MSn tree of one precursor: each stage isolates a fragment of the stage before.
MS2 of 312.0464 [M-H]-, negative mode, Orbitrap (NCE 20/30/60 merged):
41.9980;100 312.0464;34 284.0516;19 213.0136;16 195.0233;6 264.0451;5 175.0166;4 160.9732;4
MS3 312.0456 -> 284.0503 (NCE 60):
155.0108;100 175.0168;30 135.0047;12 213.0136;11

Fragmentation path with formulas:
C12H8F6NO2- -(CO)-> C11H8F6NO-
formula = C12H9F6NO2
smiles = CC1NC(=O)OC1c1cc(C(F)(F)F)cc(C(F)(F)F)c1
